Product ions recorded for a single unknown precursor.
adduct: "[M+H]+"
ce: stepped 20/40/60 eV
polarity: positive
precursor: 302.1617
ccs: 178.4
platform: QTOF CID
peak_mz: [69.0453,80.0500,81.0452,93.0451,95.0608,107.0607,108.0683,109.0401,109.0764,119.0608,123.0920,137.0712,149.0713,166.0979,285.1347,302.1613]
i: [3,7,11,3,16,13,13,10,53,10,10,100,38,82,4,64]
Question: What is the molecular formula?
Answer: C15H19N5O2
Question: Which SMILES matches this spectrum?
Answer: Cn1nc(C(=O)NC2(c3ncc[nH]3)CCOC2)cc1C1CC1
